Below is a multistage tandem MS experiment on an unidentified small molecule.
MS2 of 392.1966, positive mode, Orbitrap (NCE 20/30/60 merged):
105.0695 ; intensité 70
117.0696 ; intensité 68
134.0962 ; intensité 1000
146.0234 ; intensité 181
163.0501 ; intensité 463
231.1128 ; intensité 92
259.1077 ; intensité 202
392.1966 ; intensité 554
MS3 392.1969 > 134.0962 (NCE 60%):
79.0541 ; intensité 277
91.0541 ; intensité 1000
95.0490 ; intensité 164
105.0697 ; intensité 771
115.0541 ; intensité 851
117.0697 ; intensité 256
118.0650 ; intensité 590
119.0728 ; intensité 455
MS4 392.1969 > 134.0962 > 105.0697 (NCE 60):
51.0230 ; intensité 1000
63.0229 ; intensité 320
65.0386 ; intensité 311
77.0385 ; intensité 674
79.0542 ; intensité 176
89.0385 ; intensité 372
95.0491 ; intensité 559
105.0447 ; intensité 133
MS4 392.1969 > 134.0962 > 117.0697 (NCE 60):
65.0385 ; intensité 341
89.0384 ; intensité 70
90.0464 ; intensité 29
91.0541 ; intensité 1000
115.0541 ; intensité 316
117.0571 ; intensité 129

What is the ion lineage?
C23H26N3O3+ -(C14H14N2O3)-> C9H12N+ -(CH3N)-> C8H9+
C23H26N3O3+ -(C14H14N2O3)-> C9H12N+ -(H3N)-> C9H9+
Q: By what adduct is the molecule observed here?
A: [M+H]+
Q: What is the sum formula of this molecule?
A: C23H25N3O3
Q: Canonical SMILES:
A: O=C(CCCCCn1c(=O)[nH]c2ccccc2c1=O)N1CCc2ccccc2C1
